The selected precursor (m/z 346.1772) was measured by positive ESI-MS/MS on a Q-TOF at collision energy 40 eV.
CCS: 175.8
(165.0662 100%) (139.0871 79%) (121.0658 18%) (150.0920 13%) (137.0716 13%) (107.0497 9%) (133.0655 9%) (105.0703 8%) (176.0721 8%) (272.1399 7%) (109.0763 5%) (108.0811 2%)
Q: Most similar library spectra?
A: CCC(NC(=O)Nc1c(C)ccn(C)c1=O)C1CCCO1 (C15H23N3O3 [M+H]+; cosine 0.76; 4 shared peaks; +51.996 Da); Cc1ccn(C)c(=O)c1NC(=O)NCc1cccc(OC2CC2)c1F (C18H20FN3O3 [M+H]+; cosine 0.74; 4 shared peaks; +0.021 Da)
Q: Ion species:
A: [M+H]+
Q: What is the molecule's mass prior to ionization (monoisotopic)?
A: 345.1689
Q: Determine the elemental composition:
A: C18H23N3O4
Q: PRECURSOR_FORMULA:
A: C18H24N3O4+
Q: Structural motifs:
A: methoxy, urea, pyridine, pyrrolidine, furan
Q: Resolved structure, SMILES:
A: COCc1ccc(C2CCCN2C(=O)Nc2c(C)ccn(C)c2=O)o1
